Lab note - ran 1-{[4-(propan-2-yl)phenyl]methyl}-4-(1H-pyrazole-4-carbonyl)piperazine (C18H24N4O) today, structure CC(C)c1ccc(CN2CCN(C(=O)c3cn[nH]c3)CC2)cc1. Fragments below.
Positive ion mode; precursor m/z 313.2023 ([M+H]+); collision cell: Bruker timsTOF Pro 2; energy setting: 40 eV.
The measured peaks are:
strong (>30%): 105.071 133.102
medium (5-30%): 91.055 117.071 118.079 131.086
weak (<5%): 77.039 93.070
